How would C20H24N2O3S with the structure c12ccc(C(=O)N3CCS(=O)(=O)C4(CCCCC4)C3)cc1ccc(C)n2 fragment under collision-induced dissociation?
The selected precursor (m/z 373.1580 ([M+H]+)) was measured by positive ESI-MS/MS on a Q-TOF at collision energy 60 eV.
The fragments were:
major (> 30 %): m/z 143.0734 [C10H9N+] / 157.0888 / 213.1026 [C13H13N2O+]
moderate (5–30 %): m/z 128.0499 [C9H6N+] / 142.0655 [C10H8N+] / 156.0811 / 170.0970 / 172.0763 [C11H10NO+] / 186.0919 / 187.0883 / 199.0871 [C12H11N2O+] / 237.1032 [C15H13N2O+]
minor (≤ 5 %): m/z 115.0549 / 169.0798 / 185.1078 [C12H13N2+] / 211.0869 [C13H11N2O+] / 236.1442 / 279.1492 [C18H19N2O+] / 281.1656 [C18H21N2O+] / 307.1805 [C20H23N2O+]
